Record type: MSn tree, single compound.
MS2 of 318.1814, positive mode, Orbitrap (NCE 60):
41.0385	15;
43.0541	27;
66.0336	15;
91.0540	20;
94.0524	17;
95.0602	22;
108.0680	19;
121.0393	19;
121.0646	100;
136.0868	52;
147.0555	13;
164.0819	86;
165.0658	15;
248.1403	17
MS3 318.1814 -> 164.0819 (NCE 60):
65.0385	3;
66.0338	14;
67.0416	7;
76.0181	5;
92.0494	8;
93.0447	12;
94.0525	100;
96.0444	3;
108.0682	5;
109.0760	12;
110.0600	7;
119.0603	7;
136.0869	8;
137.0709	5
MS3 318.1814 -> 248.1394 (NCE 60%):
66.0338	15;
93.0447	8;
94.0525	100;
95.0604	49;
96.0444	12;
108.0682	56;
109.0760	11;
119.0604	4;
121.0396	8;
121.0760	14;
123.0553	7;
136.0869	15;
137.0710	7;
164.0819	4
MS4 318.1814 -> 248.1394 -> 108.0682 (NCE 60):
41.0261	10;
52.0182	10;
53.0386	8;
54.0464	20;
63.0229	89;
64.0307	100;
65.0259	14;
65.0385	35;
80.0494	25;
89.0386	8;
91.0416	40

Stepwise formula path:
C17H24N3O3+ -(C9H14O2)-> C8H10N3O+
C17H24N3O3+ -(C4H6O)-> C13H18N3O2+ -(C7H10NO2)-> C6H8N2+
1. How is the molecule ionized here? [M+H]+
2. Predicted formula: C17H23N3O3
3. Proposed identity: N-[4-(3-cyclopropylmorpholine-4-carbonyl)pyridin-2-yl]-2-methylpropanamide
4. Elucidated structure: O=C(Nc1cc(C(=O)N2CCOCC2C2CC2)ccn1)C(C)C
